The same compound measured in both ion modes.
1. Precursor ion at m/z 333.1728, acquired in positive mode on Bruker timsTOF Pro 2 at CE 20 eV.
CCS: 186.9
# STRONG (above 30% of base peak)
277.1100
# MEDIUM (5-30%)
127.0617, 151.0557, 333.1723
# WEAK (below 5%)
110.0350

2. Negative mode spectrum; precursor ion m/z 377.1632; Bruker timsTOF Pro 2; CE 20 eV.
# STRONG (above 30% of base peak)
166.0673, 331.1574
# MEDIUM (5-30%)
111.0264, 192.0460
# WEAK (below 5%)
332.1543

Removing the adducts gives 332.1655 from 333.1728 as [M+H]+; 332.1650 from 377.1632 as [M+HCOO]-.
Formula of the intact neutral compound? C17H21FN4O2
Major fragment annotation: from the [M+H]+ precursor, 277.1100 C13H14FN4O2+; 151.0557 C9H8FO+; 127.0617 C4H7N4O+; 110.0350 C4H4N3O+
Enter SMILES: CC(C)(C)n1cc(NC(=O)NC2CCOc3ccc(F)cc32)cn1
